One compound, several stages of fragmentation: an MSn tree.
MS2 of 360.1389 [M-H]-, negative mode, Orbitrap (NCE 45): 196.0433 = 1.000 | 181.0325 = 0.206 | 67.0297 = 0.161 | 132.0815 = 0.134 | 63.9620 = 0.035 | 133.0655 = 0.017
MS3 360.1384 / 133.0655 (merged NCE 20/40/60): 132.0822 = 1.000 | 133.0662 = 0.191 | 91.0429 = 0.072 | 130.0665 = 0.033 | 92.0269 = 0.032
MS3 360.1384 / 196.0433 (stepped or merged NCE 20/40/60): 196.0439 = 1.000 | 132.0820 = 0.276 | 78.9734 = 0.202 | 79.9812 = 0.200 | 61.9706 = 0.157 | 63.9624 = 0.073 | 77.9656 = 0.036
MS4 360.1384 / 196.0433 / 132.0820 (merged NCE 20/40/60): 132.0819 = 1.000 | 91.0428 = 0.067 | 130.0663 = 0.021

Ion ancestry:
C18H22N3O3S-, minus C9H12N2O gives C9H10NO2S-, minus O2S gives C9H10N-
Question: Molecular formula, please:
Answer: C18H23N3O3S
Question: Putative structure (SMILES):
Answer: c1ccc(C2CC2)cc1S(=O)(=O)NC1CC(Cn2cccn2)CC1O
